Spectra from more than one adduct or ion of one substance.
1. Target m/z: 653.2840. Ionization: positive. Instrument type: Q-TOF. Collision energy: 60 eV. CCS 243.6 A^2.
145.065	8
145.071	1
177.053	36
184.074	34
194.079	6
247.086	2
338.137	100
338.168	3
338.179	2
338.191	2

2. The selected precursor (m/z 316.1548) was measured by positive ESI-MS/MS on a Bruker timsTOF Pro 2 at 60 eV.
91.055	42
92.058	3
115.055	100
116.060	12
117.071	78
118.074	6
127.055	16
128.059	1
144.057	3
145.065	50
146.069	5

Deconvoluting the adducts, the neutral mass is 315.1474 from 653.2840 as [2M+Na]+; 315.1475 from 316.1548 as [M+H]+.
{"formula": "C18H21NO4", "fragments": "from the [M+H]+ precursor, 145.065 C10H9O+; 127.055 C10H7+; 117.071 C9H9+; 115.055 C9H7+; 91.055 C7H7+", "smiles": "CC(NC(=O)CC1(C(=O)O)CCCC1)c1cc2ccccc2o1", "name": "1-({[1-(1-benzofuran-2-yl)ethyl]carbamoyl}methyl)cyclopentane-1-carboxylic acid"}
